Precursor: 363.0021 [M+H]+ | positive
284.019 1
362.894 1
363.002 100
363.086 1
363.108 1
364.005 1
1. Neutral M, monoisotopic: 361.9950
2. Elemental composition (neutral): C16H11ClN2O2S2
3. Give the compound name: 2-(4-chlorophenyl)imidazo[2,1-b][1,3]benzothiazol-7-yl methyl sulfone
4. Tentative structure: c1(Cl)ccc(-c2cn3c(n2)sc2cc(S(C)(=O)=O)ccc23)cc1
5. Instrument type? Orbitrap ID-X
6. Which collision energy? NCE 20%
